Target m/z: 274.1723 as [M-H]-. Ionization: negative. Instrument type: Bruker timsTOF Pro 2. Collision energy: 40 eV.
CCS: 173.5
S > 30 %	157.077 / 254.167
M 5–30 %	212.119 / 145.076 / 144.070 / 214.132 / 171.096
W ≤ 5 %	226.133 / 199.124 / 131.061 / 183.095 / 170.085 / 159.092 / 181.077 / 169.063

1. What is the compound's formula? C16H22FN3
2. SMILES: Cc1ccc2[nH]c(C3CCCN(CCCF)C3)nc2c1
